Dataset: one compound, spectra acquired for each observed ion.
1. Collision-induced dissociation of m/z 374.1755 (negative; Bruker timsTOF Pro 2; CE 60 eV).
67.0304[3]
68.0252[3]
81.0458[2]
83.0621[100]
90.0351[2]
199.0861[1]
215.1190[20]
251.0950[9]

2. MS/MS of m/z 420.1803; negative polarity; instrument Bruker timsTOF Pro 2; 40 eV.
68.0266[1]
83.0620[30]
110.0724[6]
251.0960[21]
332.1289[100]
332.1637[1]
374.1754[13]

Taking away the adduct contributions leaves 375.1828 from 374.1755 as [M-H]-, 375.1821 from 420.1803 as [M+HCOO]-.
FORMULA	C19H26ClN5O
FRAGMENTS	from the [M-H]- precursor, 251.0950 C13H16ClN2O-, 215.1190 C13H15N2O-, 68.0252 C2H2N3-, 67.0304 C3H3N2-
SMILES	CC1CCCCN1C(=O)c1ccc(NCc2ncnn2C(C)C)cc1Cl
